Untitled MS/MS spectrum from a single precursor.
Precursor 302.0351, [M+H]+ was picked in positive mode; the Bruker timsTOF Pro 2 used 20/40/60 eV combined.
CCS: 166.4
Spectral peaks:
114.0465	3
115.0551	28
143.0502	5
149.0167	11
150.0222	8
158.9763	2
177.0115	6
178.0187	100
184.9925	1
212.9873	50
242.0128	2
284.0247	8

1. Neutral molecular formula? C13H13Cl2NO3
2. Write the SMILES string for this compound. C(=O)(NCCC(=O)O)C1CC1c1ccc(Cl)cc1Cl
